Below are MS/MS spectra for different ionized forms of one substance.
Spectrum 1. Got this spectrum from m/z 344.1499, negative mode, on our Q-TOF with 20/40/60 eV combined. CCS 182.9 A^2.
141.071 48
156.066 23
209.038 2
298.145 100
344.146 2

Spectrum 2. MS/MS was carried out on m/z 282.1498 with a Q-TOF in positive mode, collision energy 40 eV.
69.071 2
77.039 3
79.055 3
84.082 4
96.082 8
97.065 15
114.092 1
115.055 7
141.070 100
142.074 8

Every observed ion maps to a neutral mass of 299.1517 from 344.1499 as [M+HCOO]-, 299.1531 from 282.1498 as [M+H-H2O]+.
{"formula": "C18H21NO3", "fragments": "from the [M+H-H2O]+ precursor, 141.070 C11H9+, 97.065 C6H9O+, 96.082 C6H10N+, 84.082 C5H10N+, 79.055 C6H7+", "smiles": "O=C(Cc1cccc2ccccc12)NCC1(O)CCOCC1", "name": "N-[(4-hydroxyoxan-4-yl)methyl]-2-(naphthalen-1-yl)acetamide"}
